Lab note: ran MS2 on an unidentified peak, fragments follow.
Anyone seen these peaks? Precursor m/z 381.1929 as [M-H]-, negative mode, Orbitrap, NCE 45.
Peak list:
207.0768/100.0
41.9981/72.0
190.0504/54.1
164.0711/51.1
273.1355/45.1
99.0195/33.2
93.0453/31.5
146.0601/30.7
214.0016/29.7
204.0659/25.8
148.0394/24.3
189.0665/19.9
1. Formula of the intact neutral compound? C21H26N4O3
2. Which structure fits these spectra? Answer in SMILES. COc1cccc(C(=O)NCC(=O)NCC2CCN(c3ccncc3)CC2)c1
